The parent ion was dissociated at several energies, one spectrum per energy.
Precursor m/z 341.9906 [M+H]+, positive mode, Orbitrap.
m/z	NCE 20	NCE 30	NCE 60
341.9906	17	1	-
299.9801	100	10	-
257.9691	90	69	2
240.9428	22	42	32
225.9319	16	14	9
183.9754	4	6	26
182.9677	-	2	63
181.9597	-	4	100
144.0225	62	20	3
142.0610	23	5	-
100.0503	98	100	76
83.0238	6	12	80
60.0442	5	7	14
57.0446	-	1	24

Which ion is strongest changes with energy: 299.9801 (C10H11BrN3OS+) at the low end, 181.9597 (C7H5BrN+) at the high end.
Question: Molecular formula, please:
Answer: C12H12BrN3O2S
Question: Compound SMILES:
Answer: CC(=O)NC1=NN(C(C)=O)C(c2ccc(Br)cc2)S1
